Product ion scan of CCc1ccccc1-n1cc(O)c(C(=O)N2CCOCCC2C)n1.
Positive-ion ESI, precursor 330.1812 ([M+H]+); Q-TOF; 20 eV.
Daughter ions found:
116.1074 / 0.15 = C6H14NO+
215.0820 / 0.62 = C12H11N2O2+
258.1240 / 0.20 = C14H16N3O2+
276.1345 / 0.13 = C14H18N3O3+
288.1345 / 0.05 = C15H18N3O3+
330.1820 / 1.00 = C18H24N3O3+
